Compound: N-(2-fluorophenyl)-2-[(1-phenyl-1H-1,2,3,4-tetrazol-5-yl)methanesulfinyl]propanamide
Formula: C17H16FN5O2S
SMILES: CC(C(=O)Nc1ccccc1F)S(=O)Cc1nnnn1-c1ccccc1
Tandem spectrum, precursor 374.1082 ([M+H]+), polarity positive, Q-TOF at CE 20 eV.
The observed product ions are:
131.061 0.137, 167.075 0.148, 168.082 0.217 "C9H11FNO+", 177.078 0.308,
184.077 0.148, 191.039 0.236, 207.034 1.000 "C8H7N4OS+", 209.050 0.408 "C8H9N4OS+"
CCS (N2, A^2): 178.7
